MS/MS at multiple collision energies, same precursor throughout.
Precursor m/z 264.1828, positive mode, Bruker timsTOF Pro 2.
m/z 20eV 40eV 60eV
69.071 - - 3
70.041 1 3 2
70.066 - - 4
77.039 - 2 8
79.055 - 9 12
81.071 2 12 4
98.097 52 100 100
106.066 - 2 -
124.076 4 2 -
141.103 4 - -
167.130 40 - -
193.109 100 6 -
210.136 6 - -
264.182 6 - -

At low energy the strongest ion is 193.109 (C9H13N4O+), but at high energy 98.097 (C6H12N+) outgrows it.
Selected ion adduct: [M+H]+. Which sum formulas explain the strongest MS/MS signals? 193.109 C9H13N4O+, 167.130 C8H15N4+, 98.097 C6H12N+, 81.071 C6H9+, 79.055 C6H7+. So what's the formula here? C13H21N5O. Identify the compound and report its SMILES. C=CC(C)NC(=O)N1CCC(Cn2cncn2)CC1.
